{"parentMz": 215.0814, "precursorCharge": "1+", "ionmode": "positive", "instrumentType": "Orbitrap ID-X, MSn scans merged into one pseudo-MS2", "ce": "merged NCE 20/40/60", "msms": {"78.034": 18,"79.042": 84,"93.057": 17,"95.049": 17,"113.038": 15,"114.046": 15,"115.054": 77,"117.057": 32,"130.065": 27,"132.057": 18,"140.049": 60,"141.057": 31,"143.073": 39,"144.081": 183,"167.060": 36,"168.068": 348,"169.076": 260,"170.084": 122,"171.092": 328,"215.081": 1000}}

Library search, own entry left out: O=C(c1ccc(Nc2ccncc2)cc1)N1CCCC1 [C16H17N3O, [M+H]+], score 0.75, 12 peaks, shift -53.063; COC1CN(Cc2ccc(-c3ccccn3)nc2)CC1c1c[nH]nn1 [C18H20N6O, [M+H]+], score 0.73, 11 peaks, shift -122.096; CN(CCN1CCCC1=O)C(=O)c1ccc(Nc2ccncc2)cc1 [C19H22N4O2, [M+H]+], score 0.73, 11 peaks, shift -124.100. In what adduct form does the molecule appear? [M+H]+. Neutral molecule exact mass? 214.0742. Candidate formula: C12H10N2O2. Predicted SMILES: O=C(O)c1cccc(Nc2ccncc2)c1.
